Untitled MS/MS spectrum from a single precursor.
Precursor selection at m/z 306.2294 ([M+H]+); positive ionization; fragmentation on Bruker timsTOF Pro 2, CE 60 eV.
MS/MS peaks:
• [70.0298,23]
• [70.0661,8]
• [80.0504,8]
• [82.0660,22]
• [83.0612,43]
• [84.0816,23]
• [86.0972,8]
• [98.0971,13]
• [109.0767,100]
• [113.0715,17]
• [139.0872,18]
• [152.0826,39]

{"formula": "C16H27N5O", "smiles": "c1nn(CCNC(=O)N2CCN(C3CC3)CC(C)C2)cc1C"}
